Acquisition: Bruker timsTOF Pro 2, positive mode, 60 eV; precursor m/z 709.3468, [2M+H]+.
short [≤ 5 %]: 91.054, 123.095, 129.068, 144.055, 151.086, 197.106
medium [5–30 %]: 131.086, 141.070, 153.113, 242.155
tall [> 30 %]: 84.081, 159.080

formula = C19H22N4O3
fragments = 242.155 C16H20NO+, 159.080 C11H11O+, 141.070 C11H9+, 131.086 C10H11+, 84.081 C5H10N+
name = rac-1-{1-[(1R,2R)-2-(3-methylphenyl)cyclopropanecarbonyl]piperidin-3-yl}-1H-1,2,3-triazole-4-carboxylic acid
smiles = N1(C(=O)C2CC2c2cccc(C)c2)CCCC(n2cc(C(=O)O)nn2)C1
